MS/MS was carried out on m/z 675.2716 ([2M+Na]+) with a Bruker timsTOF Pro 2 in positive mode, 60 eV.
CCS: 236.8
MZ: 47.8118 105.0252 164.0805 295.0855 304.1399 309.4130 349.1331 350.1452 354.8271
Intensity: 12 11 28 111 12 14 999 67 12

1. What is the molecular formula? C14H22N4O3S
2. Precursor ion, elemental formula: C28H44N8NaO6S2+
3. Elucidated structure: CCNS(=O)(=O)C1CCN(c2nccnc2OC2CCC2)C1
